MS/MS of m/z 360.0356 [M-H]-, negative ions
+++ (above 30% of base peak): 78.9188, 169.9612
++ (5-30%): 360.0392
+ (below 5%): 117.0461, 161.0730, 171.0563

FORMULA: C16H16BrN3O2
FRAGMENTS: 171.0563 C10H7N2O-; 169.9612 C6H5BrN-; 161.0730 C9H9N2O-; 78.9188 Br-
SMILES: O=C(N)c1cccc(NCC(=O)Nc2ccc(Br)cc2)c1C
INSTRUMENT: Bruker timsTOF Pro 2
COLLISION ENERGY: 40 eV
CCS: 182.9
